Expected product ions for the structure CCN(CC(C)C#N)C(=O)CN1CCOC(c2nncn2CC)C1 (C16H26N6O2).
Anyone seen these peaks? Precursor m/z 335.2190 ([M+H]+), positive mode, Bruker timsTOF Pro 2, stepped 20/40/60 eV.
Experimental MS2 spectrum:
{335.220, 100} (C16H27N6O2+) / {224.140, 3} (C11H18N3O2+) / {195.125, 47} (C9H15N4O+)
{124.088, 51} (C6H10N3+) / {98.061, 26} (C5H8NO+) / {96.056, 11} (C4H6N3+)
Collision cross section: 178.0
